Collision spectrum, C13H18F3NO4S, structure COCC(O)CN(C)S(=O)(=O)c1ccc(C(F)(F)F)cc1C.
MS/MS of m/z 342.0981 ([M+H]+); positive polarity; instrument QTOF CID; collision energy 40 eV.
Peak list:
159.042=100 C8H6F3+;187.048=12;109.045=7;223.004=4 C8H6F3O2S+;177.053=2
CCS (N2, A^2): 168.2
